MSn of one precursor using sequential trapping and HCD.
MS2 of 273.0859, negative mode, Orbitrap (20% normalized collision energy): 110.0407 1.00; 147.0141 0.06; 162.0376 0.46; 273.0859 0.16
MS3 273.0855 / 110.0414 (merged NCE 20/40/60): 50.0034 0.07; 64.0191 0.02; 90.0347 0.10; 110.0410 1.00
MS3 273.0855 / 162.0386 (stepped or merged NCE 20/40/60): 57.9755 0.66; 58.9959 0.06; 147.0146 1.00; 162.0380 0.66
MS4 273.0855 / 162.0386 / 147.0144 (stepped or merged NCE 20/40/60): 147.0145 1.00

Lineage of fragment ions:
C15H14FN2S-, minus C9H9NS gives C6H5FN-
C15H14FN2S-, minus C6H6FN gives C9H8NS-, minus CH3 gives C8H5NS-
What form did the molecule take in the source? [M-H]-
Elemental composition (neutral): C15H15FN2S
Compound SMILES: c1ccccc1C(C)NC(=S)Nc1ccc(F)cc1
